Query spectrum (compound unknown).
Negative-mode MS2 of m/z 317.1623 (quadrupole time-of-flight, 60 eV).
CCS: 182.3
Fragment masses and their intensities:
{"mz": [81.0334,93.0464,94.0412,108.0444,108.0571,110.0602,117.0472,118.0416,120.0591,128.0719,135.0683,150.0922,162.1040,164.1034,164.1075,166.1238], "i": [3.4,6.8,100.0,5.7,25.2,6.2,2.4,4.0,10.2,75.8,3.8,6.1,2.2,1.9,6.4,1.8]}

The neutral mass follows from [M-H]- as 317.1623 + 1.0073 = 318.1696 Da.
Elemental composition C16H22N4O3 (+1.2 ppm, RDBE 8), picked from 24 formulas within 10 ppm.
Peak-by-peak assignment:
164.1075 C10H14NO-, loss of C6H7N3O2
150.0922 C9H12NO-, loss of C7H9N3O2
128.0719 C6H10NO2-, loss of C10H11N3O
110.0602 C6H8NO-, loss of C10H13N3O2
108.0571 C5H6N3-, loss of C11H15NO3
94.0412 C4H4N3-, loss of C12H17NO3
93.0464 C5H5N2-, loss of C11H16N2O3
Cleaved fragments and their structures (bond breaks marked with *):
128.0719 *N1CCCCC1C(=O)O
94.0412 *N(*)c1cnccn1
On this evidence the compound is (2R)-1-[1-(pyrazin-2-yl)piperidine-4-carbonyl]piperidine-2-carboxylic acid (C16H22N4O3), SMILES O=C(O)C1CCCCN1C(=O)C1CCN(c2cnccn2)CC1.
